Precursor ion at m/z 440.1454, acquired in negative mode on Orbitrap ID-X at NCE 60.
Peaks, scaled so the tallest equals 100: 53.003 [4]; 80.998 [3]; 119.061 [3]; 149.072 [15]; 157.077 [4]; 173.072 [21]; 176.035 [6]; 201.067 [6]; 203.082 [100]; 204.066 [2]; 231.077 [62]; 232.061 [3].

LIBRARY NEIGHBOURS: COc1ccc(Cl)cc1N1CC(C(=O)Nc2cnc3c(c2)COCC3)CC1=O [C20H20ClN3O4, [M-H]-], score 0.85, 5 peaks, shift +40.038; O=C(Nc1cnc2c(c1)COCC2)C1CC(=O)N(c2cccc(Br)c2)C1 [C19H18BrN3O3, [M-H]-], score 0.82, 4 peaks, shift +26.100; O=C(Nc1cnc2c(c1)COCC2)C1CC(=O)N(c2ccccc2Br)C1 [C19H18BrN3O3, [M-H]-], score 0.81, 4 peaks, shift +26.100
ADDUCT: [M+HCOO]-
FORMULA: C21H21N3O5
FRAGMENTS: 231.077 C12H11N2O3-, 203.082 C11H11N2O2-, 201.067 C11H9N2O2-, 176.035 C9H6NO3-, 173.072 C10H9N2O-, 157.077 C10H9N2-, 149.072 C8H9N2O-, 53.003 C3HO-
SMILES: O=C(Nc1cnc2c(c1)COCC2)C1CC(=O)N(c2ccc3c(c2)OCCO3)C1
